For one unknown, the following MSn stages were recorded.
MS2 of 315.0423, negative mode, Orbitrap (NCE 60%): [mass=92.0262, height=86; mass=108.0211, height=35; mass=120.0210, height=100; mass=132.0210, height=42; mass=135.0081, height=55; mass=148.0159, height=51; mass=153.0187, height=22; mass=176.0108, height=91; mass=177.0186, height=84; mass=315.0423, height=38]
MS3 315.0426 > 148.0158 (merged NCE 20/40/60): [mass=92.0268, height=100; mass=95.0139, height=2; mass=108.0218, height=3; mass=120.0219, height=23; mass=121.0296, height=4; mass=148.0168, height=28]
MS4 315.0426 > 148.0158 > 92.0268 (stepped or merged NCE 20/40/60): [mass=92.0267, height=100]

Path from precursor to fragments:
C17H12ClO4- -(C9H8ClO)-> C8H4O3- -(C2O2)-> C6H4O-
1. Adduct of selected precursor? [M-H]-
2. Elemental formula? C17H13ClO4
3. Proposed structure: Cc1cc(Oc2coc3cc(O)ccc3c2=O)cc(C)c1Cl
